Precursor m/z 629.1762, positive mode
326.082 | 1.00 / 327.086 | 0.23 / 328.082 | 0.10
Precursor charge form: [2M+Na]+
Top-ranked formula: C16H17NO3S
Note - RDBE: 9
MS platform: Bruker timsTOF Pro 2
Which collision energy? 40 eV
CCS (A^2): 244.3
